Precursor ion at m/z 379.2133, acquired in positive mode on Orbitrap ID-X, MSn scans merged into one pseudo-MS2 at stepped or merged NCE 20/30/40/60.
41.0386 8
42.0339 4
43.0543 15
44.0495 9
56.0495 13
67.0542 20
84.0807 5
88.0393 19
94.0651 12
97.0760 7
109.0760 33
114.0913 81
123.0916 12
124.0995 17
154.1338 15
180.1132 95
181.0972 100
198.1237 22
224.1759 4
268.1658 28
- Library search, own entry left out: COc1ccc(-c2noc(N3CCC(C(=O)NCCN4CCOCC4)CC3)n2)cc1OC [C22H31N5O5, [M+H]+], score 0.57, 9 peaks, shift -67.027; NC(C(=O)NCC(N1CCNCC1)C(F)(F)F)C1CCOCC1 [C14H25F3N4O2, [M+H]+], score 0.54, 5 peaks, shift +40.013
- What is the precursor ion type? [M+H]+
- Possible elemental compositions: C15H26N10S (-0.6 ppm), C14H27F5N4O2 (+1.6 ppm), C19H27FN4O3 (-1.8 ppm), C22H34OS2 (+2.4 ppm), C16H28F2N4O4 (-4.9 ppm); 27 CHNOPSFCl formulas within 5 ppm
- What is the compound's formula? C19H27FN4O3
- Which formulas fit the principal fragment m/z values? 181.0972 C9H13N2O2+, 180.1132 C9H14N3O+, 114.0913 C6H12NO+
- Groups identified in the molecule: amide, urea, benzene ring, piperidine, aryl fluoride
- Deduced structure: CC(C)C(=O)NCCNC(=O)C1CCCN(C(=O)Nc2ccccc2F)C1
